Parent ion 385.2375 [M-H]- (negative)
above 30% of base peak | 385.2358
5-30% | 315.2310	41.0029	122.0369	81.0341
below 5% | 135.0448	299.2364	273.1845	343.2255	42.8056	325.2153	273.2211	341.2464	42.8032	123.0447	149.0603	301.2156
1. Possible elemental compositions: C12H35ClN10S (-2.0 ppm), C15H33F3N6S (+2.1 ppm), C24H34O4 (-2.4 ppm), C15H36FN4O4P (-2.7 ppm), C16H36ClFN4O3 (-3.2 ppm); 20 CHNOPSFCl formulas within 5 ppm
2. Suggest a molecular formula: C24H34O4
3. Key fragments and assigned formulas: 135.0448 C8H7O2-; 122.0369 C7H6O2-; 81.0341 C5H5O-
4. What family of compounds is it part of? Benzenediols
5. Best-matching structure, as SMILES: Oc1cc(O)cc(CCCCCCCCCCCCc2cc(O)cc(O)c2)c1
6. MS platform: Orbitrap ID-X
7. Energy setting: merged NCE 20/60
